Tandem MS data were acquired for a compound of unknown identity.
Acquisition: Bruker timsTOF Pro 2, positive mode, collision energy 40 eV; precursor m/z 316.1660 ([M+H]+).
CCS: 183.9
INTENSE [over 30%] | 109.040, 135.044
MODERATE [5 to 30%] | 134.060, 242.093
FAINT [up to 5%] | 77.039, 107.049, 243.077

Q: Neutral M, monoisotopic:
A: 315.1583
Q: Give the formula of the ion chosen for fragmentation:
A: C17H22N3O3+
Q: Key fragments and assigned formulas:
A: 242.093 C13H12N3O2+, 135.044 C8H7O2+, 134.060 C8H8NO+, 109.040 C5H5N2O+, 107.049 C7H7O+
Q: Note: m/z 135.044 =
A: C8H7O2+
Q: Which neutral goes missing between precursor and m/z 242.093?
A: C4H10O
Q: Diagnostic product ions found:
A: 77.039 = phenyl
Q: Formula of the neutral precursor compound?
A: C17H21N3O3
Q: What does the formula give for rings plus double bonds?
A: 9
Q: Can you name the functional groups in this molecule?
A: carboxylic acid; amide; benzene ring; pyrazole
Q: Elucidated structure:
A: Cc1cc(C(=O)NCc2cccc(C(=O)O)c2)nn1C(C)(C)C
